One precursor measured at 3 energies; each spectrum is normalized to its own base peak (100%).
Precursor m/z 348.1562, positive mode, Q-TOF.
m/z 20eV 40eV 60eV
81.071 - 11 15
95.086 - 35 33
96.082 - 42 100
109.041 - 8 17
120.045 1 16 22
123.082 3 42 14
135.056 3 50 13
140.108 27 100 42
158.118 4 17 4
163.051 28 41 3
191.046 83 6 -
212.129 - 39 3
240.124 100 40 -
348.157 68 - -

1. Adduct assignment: [M+H]+
2. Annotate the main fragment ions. 212.129 C11H18NO3+, 191.046 C9H7N2O3+, 163.051 C8H7N2O2+, 158.118 C8H16NO2+, 140.108 C8H14NO+, 135.056 C7H7N2O+, 123.082 C8H11O+, 120.045 C7H6NO+
3. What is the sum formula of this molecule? C17H21N3O5
4. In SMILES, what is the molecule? O=C(O)CCC1CCCN(C(=O)CCc2nc(-c3ccoc3)no2)C1
